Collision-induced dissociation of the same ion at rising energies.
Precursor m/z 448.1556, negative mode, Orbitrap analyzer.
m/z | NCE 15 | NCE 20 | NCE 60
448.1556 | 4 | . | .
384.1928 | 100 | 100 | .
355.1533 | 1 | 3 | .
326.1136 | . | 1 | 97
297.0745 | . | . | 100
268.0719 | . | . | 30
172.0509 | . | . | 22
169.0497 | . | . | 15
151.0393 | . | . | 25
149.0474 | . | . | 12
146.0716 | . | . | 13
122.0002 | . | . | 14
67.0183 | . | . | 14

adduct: [M-H]-
fragments: 384.1928 C21H26N3O4-; 146.0716 C8H8N3-
formula: C21H27N3O6S
smiles: c1(C(=O)Nc2ccc3c(c2)N(C)S(=O)(=O)N3C)cc(OCC)c(OCC)c(OCC)c1
